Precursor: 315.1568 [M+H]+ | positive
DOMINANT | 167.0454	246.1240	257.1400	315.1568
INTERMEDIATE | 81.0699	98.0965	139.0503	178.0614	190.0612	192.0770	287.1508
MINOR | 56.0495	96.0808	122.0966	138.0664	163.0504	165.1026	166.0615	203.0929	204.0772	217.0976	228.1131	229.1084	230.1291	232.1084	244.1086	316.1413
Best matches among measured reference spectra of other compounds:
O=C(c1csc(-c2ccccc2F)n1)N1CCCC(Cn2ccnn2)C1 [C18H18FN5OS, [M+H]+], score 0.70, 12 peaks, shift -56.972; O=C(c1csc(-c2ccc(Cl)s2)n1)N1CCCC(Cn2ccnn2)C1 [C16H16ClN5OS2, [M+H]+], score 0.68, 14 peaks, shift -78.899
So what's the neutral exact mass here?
314.1491
What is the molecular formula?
C15H18N6O2
Rings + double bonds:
10
Translate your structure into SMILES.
NC(=O)c1ccc(C(=O)N2CCCC(Cn3ccnn3)C2)nc1
Which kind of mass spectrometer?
Orbitrap ID-X
Collision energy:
NCE 20%
